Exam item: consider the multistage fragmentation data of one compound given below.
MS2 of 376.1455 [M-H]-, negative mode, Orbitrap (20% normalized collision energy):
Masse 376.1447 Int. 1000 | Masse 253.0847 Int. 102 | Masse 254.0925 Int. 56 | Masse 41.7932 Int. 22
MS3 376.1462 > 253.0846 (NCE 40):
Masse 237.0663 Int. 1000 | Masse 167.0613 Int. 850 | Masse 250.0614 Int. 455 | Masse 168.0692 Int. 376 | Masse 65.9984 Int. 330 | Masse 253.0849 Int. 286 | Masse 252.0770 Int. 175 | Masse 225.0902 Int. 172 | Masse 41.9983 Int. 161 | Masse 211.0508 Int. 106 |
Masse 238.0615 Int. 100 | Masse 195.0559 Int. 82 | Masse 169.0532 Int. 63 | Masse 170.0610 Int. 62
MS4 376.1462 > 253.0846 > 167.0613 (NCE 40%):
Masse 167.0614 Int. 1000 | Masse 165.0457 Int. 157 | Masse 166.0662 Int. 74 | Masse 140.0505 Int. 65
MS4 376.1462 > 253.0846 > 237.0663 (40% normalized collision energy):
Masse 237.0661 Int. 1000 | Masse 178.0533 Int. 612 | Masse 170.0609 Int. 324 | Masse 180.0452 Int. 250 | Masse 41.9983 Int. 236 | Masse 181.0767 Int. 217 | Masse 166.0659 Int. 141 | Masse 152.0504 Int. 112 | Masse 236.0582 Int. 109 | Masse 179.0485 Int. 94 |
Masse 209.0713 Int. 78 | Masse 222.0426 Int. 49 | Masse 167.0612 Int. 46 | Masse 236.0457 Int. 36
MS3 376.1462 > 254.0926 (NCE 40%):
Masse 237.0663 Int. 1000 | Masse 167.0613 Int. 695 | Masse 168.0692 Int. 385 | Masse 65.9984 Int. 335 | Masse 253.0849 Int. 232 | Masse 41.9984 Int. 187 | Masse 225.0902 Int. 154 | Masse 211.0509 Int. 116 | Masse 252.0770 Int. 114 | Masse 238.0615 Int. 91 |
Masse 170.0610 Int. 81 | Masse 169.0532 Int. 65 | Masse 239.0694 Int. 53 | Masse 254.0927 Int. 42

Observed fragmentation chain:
C22H19FN3O2- -(C8H8F)-> C14H11N3O2- -(C3H4NO2)-> C11H7N2-
C22H19FN3O2- -(C8H8F)-> C14H11N3O2- -(H2N)-> C14H9N2O2-
C22H19FN3O2- -(C8H7F)-> C14H12N3O2-
Q: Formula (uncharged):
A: C22H20FN3O2
Q: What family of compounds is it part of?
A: Amino acids, peptides, and analogues
Q: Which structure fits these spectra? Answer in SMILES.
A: c1cccc2c(C3=C(NCCc4ccc(F)cc4)C(=O)N(C)C3=O)c(C)[nH]c12
Q: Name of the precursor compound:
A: IM-12
